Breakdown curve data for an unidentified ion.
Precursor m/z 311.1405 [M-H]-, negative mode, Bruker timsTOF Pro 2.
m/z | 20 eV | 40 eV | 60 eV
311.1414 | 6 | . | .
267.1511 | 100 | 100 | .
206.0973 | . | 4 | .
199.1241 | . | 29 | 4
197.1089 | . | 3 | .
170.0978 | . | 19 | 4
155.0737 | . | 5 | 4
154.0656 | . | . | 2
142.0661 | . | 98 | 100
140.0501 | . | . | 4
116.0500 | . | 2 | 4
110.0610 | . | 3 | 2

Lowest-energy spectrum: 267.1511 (C17H19N2O-) on top. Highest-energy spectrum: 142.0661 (C10H8N-) on top.
Annotated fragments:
267.1511 C17H19N2O-, 199.1241 C13H15N2-, 170.0978 C12H12N-, 142.0661 C10H8N-
Top-ranked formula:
C18H20N2O3
Best-matching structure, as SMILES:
O=C(O)C1(C(=O)N2CCC(c3c[nH]c4ccccc34)CC2)CC1
